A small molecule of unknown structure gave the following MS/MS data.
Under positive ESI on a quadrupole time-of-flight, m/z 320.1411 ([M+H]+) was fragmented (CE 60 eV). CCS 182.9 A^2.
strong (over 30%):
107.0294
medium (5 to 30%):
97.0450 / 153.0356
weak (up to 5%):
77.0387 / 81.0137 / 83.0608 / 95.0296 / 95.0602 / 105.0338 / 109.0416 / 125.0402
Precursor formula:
C16H19FN3O3+
Base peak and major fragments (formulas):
153.0356 C8H6FO2+; 125.0402 C7H6FO+; 107.0294 C7H4F+; 97.0450 C6H6F+; 77.0387 C6H5+
The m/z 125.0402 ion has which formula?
C7H6FO+
MolecularFormula:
C16H18FN3O3
Index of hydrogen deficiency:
9
Moieties:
amide; alcohol; benzene ring; pyrazole; aryl fluoride
Putative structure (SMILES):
c1(F)cc(C(=O)NC2CCOC2c2cnn(C)c2)ccc1CO
